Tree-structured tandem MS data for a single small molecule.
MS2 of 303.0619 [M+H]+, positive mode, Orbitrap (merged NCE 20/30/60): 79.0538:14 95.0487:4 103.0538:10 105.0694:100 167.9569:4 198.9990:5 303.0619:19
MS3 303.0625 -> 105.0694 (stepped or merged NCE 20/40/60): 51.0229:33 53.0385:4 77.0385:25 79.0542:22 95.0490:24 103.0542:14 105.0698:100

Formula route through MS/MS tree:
C15H15N2OS2+ -(C7H6N2OS2)-> C8H9+
- Predicted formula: C15H14N2OS2
- Write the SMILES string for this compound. c1ccc(CCSc2nc3ccsc3c(=O)n2C)cc1
